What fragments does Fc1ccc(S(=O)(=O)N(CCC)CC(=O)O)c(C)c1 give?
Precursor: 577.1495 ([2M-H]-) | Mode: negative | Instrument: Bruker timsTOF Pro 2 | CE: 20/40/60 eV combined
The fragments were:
[109.045,14]
[173.008,100]
[230.066,6]
[288.071,100]
